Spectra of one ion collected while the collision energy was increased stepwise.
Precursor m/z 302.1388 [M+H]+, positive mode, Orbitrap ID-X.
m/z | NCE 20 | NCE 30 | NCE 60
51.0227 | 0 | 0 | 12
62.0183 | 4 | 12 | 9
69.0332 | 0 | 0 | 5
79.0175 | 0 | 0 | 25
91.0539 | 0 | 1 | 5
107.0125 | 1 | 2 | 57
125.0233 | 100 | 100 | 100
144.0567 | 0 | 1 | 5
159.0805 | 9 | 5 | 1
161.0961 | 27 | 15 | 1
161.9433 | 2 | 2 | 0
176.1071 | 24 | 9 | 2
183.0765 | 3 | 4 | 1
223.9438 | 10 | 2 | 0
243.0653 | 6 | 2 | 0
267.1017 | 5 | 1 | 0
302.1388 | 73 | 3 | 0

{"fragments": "176.1071 C11H14NO+; 161.0961 C11H13O+; 125.0233 C6H5O3+; 107.0125 C6H3O2+; 79.0175 C5H3O+; 51.0227 C4H3+", "formula": "C17H19NO4", "smiles": "c1(OC)cccc(C2CCCN2Cc2cc(C(=O)O)co2)c1"}
